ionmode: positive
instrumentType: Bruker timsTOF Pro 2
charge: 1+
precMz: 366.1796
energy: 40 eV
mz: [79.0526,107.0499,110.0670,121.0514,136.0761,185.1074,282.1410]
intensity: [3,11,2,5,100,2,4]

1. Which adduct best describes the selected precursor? [M+Na]+
2. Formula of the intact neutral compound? C19H25N3O3
3. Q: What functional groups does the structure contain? amide, methoxy, benzene ring
4. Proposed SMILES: COc1ccccc1C(NC(=O)CCC1CCCC1)c1noc(C)n1
5. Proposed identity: 3-cyclopentyl-N-[(2-methoxyphenyl)(5-methyl-1,2,4-oxadiazol-3-yl)methyl]propanamide
